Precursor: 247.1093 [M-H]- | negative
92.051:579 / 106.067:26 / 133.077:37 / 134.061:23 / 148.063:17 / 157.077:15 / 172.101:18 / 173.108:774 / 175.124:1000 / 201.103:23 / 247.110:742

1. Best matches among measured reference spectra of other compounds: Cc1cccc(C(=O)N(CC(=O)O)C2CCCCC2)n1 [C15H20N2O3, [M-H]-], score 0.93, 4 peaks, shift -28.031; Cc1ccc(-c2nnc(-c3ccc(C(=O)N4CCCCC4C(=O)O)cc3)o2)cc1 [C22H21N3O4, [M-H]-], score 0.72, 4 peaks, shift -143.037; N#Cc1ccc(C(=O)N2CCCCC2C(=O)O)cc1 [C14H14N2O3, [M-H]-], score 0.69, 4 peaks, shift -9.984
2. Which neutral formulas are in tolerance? C13H16N2O3 (+2.0 ppm), C11H13FN6 (-8.0 ppm), C13H16F4 (-9.0 ppm); 11 CHNOPSFCl formulas within 10 ppm
3. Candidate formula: C13H16N2O3
4. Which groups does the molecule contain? carboxylic acid, amide, pyridine
5. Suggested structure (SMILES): Cc1cccc(C(=O)N(CC(=O)O)CC2CC2)n1
6. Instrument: Bruker timsTOF Pro 2
7. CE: 20 eV
8. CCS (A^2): 164.1
